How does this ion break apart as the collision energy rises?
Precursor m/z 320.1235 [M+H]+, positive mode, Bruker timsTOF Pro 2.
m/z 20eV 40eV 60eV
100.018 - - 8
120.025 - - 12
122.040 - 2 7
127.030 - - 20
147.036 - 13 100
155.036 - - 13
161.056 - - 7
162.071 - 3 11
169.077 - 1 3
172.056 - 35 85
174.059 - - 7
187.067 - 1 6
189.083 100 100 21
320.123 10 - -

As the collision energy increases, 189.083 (C11H10FN2+) gives way to 147.036 (C8H4FN2+) as the dominant ion.
{"fragments": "189.083 C11H10FN2+; 172.056 C11H7FN+; 162.071 C10H9FN+; 147.036 C8H4FN2+; 127.030 C8H3N2+; 120.025 C7H3FN+", "formula": "C16H18FN3OS", "smiles": "N#Cc1c(F)cccc1N1CCCC1C(=O)N1CCSCC1"}
